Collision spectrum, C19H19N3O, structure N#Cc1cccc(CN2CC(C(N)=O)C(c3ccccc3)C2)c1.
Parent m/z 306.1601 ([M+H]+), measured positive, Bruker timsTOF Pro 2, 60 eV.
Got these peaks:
STRONG (30-100%):
89.040 [C7H5+] 116.051 [C8H6N+]
MEDIUM (5-30%):
91.055 [C7H7+] 115.055 [C9H7+] 117.071 [C9H9+] 127.055 [C10H7+]
WEAK (0-5%):
90.034 126.047 [C10H6+] 129.070 [C10H9+] 144.082 [C10H10N+]
CCS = 179.0
